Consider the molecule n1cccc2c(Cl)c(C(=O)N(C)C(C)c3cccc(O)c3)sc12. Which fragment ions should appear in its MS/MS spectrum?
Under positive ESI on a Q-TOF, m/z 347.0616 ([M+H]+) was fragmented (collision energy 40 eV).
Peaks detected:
77.0397	16
91.0547	12
93.0703	17
103.0547	19
121.0653	100
135.0142	3
167.9685	4
169.9832	66
195.9626	94
227.0045	37
CCS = 248.1
